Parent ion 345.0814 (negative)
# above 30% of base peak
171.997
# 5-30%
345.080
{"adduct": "[M-H]-", "formula": "C18H16ClFN2O2", "fragments": "171.997 C7H4ClFNO-", "groups": "amide, benzene ring, aryl fluoride, aryl chloride", "smiles": "O=C(NCc1ccc(NC(=O)C2CC2)cc1)c1ccc(F)cc1Cl", "instrument": "Bruker timsTOF Pro 2", "collision_energy": "20 eV", "ccs": "191.9"}
